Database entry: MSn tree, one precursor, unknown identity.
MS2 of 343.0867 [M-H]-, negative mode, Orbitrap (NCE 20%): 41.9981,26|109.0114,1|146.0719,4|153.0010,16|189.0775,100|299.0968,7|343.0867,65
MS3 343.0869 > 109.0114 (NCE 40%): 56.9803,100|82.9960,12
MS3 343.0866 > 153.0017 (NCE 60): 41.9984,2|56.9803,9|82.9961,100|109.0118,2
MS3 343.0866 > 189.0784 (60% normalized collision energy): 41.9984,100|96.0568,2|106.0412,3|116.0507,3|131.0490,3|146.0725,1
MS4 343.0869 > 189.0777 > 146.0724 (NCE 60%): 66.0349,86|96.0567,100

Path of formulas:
C16H15N4O3S- -(C10H10N4O3)-> C6H5S-
C16H15N4O3S- -(C9H10N4O)-> C7H5O2S-
C16H15N4O3S- -(C7H6O2S)-> C9H9N4O- -(CHNO)-> C8H8N3-
Q: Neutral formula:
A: C16H16N4O3S
Q: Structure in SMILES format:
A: Cc1cc2ncc(C(=O)NC(CC(=O)O)c3cccs3)c(C)n2n1
